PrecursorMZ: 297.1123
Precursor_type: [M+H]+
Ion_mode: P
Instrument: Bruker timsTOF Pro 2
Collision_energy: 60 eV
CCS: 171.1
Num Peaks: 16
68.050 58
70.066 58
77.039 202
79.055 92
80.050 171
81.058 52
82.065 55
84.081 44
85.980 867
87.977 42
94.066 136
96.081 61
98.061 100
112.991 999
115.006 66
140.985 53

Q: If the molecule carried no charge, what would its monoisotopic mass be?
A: 296.1040
Q: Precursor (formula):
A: C13H18ClN4O2+
Q: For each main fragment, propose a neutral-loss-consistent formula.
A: 112.991 C4H2ClN2+; 98.061 C5H8NO+; 94.066 C6H8N+; 80.050 C5H6N+; 77.039 C6H5+
Q: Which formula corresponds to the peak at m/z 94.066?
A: C6H8N+
Q: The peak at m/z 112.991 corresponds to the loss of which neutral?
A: C9H16N2O2
Q: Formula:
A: C13H17ClN4O2
Q: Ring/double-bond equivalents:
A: 7
Q: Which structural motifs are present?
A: amide; tertiary amine; morpholine; pyrimidine; aryl chloride
Q: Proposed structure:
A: O=C(NCC1CN(C2CC2)CCO1)c1ncncc1Cl
